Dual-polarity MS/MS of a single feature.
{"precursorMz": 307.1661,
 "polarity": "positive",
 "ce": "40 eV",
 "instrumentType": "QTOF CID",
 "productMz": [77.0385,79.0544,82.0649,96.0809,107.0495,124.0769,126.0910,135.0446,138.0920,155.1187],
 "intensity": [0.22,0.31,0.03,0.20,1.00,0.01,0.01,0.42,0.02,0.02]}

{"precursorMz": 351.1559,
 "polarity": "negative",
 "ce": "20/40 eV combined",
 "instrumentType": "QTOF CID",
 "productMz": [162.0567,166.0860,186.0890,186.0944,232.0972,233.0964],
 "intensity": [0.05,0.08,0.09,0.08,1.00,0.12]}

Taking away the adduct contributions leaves 306.1588 from 307.1661 as [M+H]+; 306.1577 from 351.1559 as [M+HCOO]-.
formula	C16H22N2O4
fragments	from the [M+H]+ precursor, 135.0446 C8H7O2+; 107.0495 C7H7O+; 96.0809 C6H10N+; 79.0544 C6H7+; 77.0385 C6H5+
smiles	CNC(=O)CC1(O)CCCN(C(=O)c2ccoc2C2CC2)C1
